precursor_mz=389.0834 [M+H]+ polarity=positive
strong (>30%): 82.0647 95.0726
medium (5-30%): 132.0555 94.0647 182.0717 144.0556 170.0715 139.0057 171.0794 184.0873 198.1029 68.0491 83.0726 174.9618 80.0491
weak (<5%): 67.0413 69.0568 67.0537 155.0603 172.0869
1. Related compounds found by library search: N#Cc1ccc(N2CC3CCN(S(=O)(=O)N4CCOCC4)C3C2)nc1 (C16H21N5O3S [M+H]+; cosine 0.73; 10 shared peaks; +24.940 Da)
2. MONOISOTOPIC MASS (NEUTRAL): 388.0761
3. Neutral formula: C18H17ClN4O2S
4. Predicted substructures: nitrile; sulfonamide; benzene ring; pyridine; pyrrolidine; aryl chloride
5. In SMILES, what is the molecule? C1C2C(CCN2S(=O)(=O)c2ccccc2Cl)CN1c1ccc(C#N)cn1
6. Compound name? 6-[1-(2-chlorobenzenesulfonyl)-octahydropyrrolo[2,3-c]pyrrol-5-yl]pyridine-3-carbonitrile
7. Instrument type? Orbitrap ID-X
8. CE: 60% (normalized)
